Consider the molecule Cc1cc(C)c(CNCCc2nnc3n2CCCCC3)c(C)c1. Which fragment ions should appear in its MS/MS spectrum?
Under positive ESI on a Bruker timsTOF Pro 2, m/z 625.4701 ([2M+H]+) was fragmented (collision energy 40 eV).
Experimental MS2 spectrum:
abundant, above 30% of base peak: 313.2391 [C19H29N4+] | less abundant, 5-30%: 133.1023 [C10H13+], 181.1456 [C9H17N4+] | low abundance, below 5%: 152.1193 [C8H14N3+]
